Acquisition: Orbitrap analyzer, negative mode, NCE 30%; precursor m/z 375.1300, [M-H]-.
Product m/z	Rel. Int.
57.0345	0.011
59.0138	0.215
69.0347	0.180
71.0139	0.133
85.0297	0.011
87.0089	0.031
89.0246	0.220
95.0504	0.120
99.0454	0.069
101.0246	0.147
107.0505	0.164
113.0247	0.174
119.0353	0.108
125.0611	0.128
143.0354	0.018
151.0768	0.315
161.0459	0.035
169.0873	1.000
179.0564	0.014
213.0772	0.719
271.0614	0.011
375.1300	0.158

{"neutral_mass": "376.1369", "formula": "C16H24O10", "neutral_losses": "C6H10O5 (an anhydrohexose) to 213.0772", "class": "Prenol lipids / Terpene glycosides", "np_class": "Terpenoids / Monoterpenoids / Iridoids monoterpenoids", "smiles": "CC1C(O)CC2C(C(=O)O)=COC(OC3OC(CO)C(O)C(O)C3O)C21", "name": "8-Epiloganic acid", "reported_from": "Strychnos lucida, Strychnos nux-vomica, Strychnos axillaris and 62 more"}
